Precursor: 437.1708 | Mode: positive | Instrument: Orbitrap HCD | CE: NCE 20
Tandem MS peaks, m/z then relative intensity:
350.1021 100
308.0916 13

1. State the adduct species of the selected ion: [M+H]+
2. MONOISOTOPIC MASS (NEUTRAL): 436.1632
3. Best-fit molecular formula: C22H26F2N2O3S
4. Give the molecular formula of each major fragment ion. 350.1021 C18H18F2NO2S+, 308.0916 C16H16F2NOS+
5. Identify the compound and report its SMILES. CC(=O)Nc1sc2c(c1C(c1ccc(OC(F)F)cc1)N1CCOCC1)CCCC2
6. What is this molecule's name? N-{3-[[4-(difluoromethoxy)phenyl](4-morpholinyl)methyl]-4,5,6,7-tetrahydro-1-benzothien-2-yl}acetamide
